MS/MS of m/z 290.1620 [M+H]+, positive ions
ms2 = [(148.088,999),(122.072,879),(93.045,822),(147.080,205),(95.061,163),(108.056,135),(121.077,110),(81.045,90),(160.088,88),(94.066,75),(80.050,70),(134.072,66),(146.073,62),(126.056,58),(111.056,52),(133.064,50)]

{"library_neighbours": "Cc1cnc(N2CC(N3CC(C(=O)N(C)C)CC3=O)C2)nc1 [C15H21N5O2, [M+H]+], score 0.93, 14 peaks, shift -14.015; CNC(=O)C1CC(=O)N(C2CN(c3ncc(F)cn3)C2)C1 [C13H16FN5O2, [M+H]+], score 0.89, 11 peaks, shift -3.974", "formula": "C14H19N5O2", "fragments": "160.088 C9H10N3+, 148.088 C8H10N3+, 122.072 C6H8N3+, 121.077 C7H9N2+, 108.056 C5H6N3+, 95.061 C5H7N2+, 93.045 C5H5N2+, 81.045 C4H5N2+", "rdbe": "8", "smiles": "CNC(=O)C1CC(=O)N(C2CN(c3ncc(C)cn3)C2)C1", "instrument": "Bruker timsTOF Pro 2", "collision_energy": "60 eV"}
